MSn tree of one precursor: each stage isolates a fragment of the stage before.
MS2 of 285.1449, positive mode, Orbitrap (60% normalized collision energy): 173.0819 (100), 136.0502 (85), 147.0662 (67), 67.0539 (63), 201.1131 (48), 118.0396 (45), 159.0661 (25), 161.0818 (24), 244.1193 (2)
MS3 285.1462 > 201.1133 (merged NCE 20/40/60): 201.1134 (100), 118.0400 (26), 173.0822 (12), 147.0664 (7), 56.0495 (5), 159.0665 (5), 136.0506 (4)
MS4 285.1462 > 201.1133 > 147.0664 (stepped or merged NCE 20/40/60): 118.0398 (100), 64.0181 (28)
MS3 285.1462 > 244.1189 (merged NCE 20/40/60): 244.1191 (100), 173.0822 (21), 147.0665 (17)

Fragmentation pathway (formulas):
C14H17N6O+ -(C3H4N2O)-> C11H13N4+ -(C4H6)-> C7H7N4+
C14H17N6O+ -(C2H3N)-> C12H14N5O+
Question: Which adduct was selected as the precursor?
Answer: [M+H]+
Question: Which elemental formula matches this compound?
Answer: C14H16N6O
Question: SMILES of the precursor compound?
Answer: Cc1noc(C2CCCN(c3ncnc4[nH]ccc34)C2)n1
